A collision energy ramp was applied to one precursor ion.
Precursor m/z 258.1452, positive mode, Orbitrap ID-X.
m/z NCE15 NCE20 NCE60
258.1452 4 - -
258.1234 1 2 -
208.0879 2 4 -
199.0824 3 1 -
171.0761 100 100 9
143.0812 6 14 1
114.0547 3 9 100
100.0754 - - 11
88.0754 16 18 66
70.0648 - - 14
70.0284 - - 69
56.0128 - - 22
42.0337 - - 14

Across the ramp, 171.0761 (C7H11N2O3+) is the base peak at the low end and 114.0547 (C5H8NO2+) at the high end.
Fragmented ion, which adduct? [M+H]+
Proposed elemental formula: C11H19N3O4
Deduced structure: O=C(CNC(=O)N1CCOCC1)N1CCOCC1
Title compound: N-[2-(morpholin-4-yl)-2-oxoethyl]morpholine-4-carboxamide
